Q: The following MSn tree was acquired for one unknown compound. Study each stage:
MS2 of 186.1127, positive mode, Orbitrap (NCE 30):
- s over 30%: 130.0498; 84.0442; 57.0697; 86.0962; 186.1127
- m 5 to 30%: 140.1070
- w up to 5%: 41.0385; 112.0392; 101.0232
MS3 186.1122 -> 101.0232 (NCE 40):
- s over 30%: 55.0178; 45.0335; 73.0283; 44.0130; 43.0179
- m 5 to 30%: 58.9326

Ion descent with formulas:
C9H16NO3+ -(C5H11N)-> C4H5O3+
Question: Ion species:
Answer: [M+H]+
Question: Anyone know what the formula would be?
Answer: C9H15NO3
Question: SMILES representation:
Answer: CC(C)CN1CC(C(=O)O)CC1=O
Question: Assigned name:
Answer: 1-isobutyl-5-oxopyrrolidine-3-carboxylic acid
